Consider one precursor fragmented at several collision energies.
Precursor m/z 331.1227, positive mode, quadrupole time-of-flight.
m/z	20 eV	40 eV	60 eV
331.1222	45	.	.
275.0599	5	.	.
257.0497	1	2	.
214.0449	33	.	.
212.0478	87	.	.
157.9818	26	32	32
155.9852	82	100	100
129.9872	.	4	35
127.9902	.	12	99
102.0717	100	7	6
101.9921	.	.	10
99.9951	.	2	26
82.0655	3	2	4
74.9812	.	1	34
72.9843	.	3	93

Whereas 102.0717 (C5H9FN+) is the most intense fragment under gentle conditions, 155.9852 (C6H3ClNO2+) prevails under harsh ones.
{"adduct": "[M+H]+", "fragments": "212.0478 C10H11ClNO2+, 155.9852 C6H3ClNO2+, 127.9902 C5H3ClNO+, 102.0717 C5H9FN+, 99.9951 C4H3ClN+", "formula": "C15H20ClFN2O3", "smiles": "OCC1CC(F)CN1C(=O)c1cnc(OCC(C)C)c(Cl)c1", "name": "[(2S,4S)-1-[5-chloro-6-(2-methylpropoxy)pyridine-3-carbonyl]-4-fluoropyrrolidin-2-yl]methanol"}
